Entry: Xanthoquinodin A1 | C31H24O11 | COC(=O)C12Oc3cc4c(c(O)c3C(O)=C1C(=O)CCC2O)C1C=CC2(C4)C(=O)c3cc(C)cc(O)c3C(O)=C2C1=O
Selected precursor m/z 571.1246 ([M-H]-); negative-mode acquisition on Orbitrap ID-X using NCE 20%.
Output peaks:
- above 30% of base peak: 571.1235 [C31H23O11-]
- 5-30%: 265.0701 [C13H13O6-] 357.0746 [C22H13O5-] 375.0852 [C22H15O6-] 401.0643 [C23H13O7-] 495.1062 [C29H19O8-] 511.1010 [C29H19O9-]
